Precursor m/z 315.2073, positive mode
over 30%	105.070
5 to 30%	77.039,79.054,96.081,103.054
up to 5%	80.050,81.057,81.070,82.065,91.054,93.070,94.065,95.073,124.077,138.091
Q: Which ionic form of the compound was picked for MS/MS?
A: [M+H]+
Q: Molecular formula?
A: C19H26N2O2
Q: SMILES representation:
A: CCC(C(=O)NC(C)Cc1ccccc1C)c1c(C)noc1C
Q: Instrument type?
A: Bruker timsTOF Pro 2
Q: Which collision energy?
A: 60 eV
Q: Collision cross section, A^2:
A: 177.2
